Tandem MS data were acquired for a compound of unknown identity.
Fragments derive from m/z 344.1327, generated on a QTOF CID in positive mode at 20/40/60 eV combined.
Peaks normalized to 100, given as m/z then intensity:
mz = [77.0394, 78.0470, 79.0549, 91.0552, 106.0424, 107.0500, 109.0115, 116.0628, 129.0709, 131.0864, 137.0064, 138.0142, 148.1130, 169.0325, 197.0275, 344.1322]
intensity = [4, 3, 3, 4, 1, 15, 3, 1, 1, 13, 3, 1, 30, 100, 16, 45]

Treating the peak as [M+H]+ leaves a neutral of 344.1327 - 1.0073 = 343.1254 Da.
Mass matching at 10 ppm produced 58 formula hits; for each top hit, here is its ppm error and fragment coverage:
C12H21N7OS2 +1.5 ppm, 100%
C19H21NO3S +3.5 ppm, 100%
C11H17N7O6 +4.1 ppm, 100%
On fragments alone C19H21NO3S and C11H17N7O6 are a draw. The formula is C19H21NO3S (+3.5 ppm, RDBE 10).
My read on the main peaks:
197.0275 C9H9O3S+, loss of C10H13N
169.0325 C8H9O2S+, loss of C11H13NO
148.1130 C10H14N+, loss of C9H8O3S
137.0064 C7H5OS+, loss of C12H17NO2
131.0864 C10H11+, loss of C9H11NO3S
91.0552 C7H7+, loss of C12H15NO3S; benzyl/tropylium
77.0394 C6H5+, loss of C13H17NO3S; phenyl
The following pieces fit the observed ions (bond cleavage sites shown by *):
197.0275 *C(=O)Cc1ccccc1S(C)(=O)=O
169.0325 *Cc1ccccc1S(C)(=O)=O
148.1130 *N1CCc2ccccc2C1C
131.0864 *CCc1ccccc1C(*)C
Taken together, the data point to CC1c2ccccc2CCN1C(=O)Cc1ccccc1S(C)(=O)=O (C19H21NO3S).
